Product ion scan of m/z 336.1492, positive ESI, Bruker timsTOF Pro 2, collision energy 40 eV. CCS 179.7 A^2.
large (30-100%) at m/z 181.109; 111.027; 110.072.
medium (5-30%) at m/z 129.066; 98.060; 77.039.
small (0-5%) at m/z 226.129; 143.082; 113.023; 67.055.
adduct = [M+H]+
neutral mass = 335.1416
precursor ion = C15H22N5O2S+
fragments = 181.109 C8H13N4O+; 129.066 C5H9N2O2+; 111.027 C6H7S+; 110.072 C5H8N3+; 98.060 C5H8NO+
formula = C15H21N5O2S
rdbe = 8
groups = amide, tertiary amine, morpholine, thiophene
smiles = CC(NC(=O)CN1CCOC(c2nncn2C)C1)c1cccs1
